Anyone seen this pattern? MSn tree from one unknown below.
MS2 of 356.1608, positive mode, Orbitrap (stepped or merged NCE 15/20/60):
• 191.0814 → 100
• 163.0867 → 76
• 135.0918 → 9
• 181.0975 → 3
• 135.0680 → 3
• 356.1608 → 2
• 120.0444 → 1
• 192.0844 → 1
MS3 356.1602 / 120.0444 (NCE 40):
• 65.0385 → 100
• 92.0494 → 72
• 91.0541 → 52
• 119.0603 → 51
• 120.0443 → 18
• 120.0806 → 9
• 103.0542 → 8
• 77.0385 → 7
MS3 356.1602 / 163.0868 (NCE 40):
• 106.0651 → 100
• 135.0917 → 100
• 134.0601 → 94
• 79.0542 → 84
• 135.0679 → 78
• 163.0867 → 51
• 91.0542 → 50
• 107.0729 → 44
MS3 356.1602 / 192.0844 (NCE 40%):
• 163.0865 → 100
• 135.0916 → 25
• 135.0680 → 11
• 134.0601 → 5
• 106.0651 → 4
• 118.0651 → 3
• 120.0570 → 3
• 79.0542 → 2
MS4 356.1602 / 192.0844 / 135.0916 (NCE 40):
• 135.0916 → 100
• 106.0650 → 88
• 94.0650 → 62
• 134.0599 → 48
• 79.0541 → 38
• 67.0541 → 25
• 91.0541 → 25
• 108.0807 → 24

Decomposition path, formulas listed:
C19H22N3O4+, minus C12H16N2O3 gives C7H6NO+
C19H22N3O4+, minus C10H11NO3 gives C9H11N2O+
Adduct	[M+H]+
Formula	C19H21N3O4
Smiles	O=C(Cn1nc2c(cc1=O)CCCC2)NC(Cc1ccccc1)C(=O)O
